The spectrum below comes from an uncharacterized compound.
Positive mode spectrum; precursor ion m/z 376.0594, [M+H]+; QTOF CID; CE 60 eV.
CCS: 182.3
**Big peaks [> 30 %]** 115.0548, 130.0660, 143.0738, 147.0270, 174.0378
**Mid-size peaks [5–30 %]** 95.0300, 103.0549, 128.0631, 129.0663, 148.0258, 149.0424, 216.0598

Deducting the [M+H]+ adduct from the precursor gives 376.0594 - 1.0073 = 375.0521 Da.
Formula: C17H14FN3O2S2, +2.6 ppm, RDBE 12 (one of 157 candidates at 10 ppm).
The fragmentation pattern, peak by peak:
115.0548 C9H7+, loss of C8H8FN3O2S2
95.0300 C6H4F+, loss of C11H11N3O2S2
Annotated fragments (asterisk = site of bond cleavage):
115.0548 *C1(c2ccccc2)CC1
95.0300 *c1ccccc1F
Answer: C17H14FN3O2S2, N(c1nnc(C2(c3ccccc3)CC2)s1)S(=O)(=O)c1ccccc1F
